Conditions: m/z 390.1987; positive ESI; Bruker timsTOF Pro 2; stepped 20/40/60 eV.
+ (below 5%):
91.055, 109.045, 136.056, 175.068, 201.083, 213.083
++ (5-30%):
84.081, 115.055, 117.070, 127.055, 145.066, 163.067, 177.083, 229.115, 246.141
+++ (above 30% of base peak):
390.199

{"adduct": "[M+H]+", "neutral_mass": "389.1903", "formula": "C24H24FN3O", "precursor_ion": "C24H25FN3O+", "diagnostic_ions": "91.055 = benzyl/tropylium; 84.081 = tetrahydropyridinium (piperidine type)", "groups": "amide, benzene ring, piperidine, imidazole, aryl fluoride", "smiles": "O=C(C1CC1c1ccccc1)N1CCCCC1c1nc(-c2cccc(F)c2)c[nH]1"}
